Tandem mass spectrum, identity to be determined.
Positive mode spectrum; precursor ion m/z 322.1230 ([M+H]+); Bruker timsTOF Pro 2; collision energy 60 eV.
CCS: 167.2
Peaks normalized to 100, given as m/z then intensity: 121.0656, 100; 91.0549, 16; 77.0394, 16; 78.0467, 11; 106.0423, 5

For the [M+H]+ case the neutral comes to 322.1230 - 1.0073 = 321.1157 Da.
The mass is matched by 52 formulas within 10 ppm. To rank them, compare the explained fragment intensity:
C15H17ClFN5 +0.2 ppm, 100%
C23H15NO +1.1 ppm, 100%
C15H19N3O3S +3.1 ppm, 100%
C11H19N3O8 -4.6 ppm, 100%
Tie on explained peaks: C15H19N3O3S vs C23H15NO. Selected C15H19N3O3S at +3.1 ppm, RDBE 8.
Explaining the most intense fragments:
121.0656 C8H9O+, loss of C7H11N3O2S; methoxybenzyl
91.0549 C7H7+, loss of C8H13N3O3S; benzyl/tropylium
78.0467 C6H6+, loss of C9H14N3O3S
77.0394 C6H5+, loss of C9H15N3O3S; phenyl
Annotated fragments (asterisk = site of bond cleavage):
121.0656 *Cc1ccc(OC)cc1
91.0549 *Cc1ccc(*)cc1
78.0467 *c1ccc(*)cc1
77.0394 *c1ccc(*)cc1
The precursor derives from N-[(4-methoxyphenyl)methyl]-5H,6H,7H,8H-imidazo[1,2-a]pyridine-2-sulfonamide (C15H19N3O3S), SMILES c1cc(OC)ccc1CNS(=O)(=O)c1cn2c(n1)CCCC2.
